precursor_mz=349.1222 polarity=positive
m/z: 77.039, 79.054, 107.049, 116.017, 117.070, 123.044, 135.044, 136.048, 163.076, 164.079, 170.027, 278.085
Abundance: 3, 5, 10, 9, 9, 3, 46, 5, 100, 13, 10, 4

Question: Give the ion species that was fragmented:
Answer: [M+H]+
Question: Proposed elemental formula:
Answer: C17H20N2O4S
Question: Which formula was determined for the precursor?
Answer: C17H21N2O4S+
Question: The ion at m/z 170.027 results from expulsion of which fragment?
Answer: C10H13NO2
Question: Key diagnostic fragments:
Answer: 77.039 = phenyl
Question: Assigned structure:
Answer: C(Cn1c(C)csc1=O)C(=O)NCc1cccc2c1OCCCO2
Question: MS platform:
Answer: Bruker timsTOF Pro 2
Question: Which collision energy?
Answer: 40 eV
Question: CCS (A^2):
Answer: 183.3
